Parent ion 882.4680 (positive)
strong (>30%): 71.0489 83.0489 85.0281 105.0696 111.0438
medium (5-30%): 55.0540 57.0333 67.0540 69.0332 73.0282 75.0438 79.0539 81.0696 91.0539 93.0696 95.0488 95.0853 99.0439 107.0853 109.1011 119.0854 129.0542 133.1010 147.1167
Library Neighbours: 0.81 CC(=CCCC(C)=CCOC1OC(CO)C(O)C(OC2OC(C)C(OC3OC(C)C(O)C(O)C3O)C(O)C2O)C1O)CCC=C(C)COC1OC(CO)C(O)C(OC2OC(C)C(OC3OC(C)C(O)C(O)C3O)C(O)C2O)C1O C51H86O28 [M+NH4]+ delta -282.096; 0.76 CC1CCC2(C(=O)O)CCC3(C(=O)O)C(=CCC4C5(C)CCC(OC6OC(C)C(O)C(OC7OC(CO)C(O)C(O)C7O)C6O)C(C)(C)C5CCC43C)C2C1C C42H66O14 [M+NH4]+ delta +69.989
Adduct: [M+NH4]+
Neutral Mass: 864.4355
Formula: C41H68O19
Smiles: C=CC(C)(O)CCC=C(C)CCC=C(C)COC1OC(C)C(OC2OC(C)C(OC3OC(C)C(OC4OC(C)C(OC(C)=O)C(O)C4O)C(O)C3O)C(O)C2O)C(O)C1O
Instrument: Orbitrap ID-X
Collision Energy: NCE 60%
